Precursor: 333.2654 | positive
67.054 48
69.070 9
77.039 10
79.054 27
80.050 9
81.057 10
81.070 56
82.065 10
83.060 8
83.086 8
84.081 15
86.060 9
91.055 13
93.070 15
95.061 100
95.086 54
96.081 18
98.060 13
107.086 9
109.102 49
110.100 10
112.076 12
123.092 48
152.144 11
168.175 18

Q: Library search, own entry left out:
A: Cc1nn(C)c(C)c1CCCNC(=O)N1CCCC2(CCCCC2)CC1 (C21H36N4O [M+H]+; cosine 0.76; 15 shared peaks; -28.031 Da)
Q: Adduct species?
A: [M+H]+
Q: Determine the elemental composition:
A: C19H32N4O
Q: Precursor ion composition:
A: C19H33N4O+
Q: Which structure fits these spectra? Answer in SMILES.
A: c1nn(C)cc1CC(C)NC(=O)N1CCCC2(CCCCC2)CC1
Q: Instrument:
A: Bruker timsTOF Pro 2
Q: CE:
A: 60 eV
Q: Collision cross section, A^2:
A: 183.8
